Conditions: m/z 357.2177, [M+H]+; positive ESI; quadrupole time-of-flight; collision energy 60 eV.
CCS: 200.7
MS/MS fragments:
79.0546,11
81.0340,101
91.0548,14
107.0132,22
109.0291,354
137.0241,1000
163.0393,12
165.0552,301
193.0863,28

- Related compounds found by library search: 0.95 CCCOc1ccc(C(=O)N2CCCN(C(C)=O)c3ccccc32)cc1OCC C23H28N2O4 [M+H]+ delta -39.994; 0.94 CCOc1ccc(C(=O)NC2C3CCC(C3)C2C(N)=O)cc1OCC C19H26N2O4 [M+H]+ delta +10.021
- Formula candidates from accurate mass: C21H28N2O3 (+1.2 ppm), C16H29ClN6O (+3.6 ppm), C16H26F2N6O (-9.0 ppm); 40 CHNOPSFCl formulas within 10 ppm
- Formula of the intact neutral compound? C21H28N2O3
- Fragment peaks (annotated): 165.0552 C9H9O3+
- Predicted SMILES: CCOc1ccc(C(=O)Nc2cc(CN(C)C)ccc2C)cc1OCC
